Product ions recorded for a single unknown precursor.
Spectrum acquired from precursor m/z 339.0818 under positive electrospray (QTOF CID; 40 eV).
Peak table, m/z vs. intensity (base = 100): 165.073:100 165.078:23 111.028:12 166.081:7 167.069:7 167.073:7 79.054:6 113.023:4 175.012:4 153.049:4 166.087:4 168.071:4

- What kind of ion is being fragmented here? [M+Na]+
- Anyone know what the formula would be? C13H20N2O3S2
- Substance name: N-({4H,5H,6H,7H,8H-cyclohepta[b]thiophen-2-yl}methyl)-2-(methylsulfamoyl)acetamide
- Which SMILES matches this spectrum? CNS(=O)(=O)CC(=O)NCc1cc2c(s1)CCCCC2
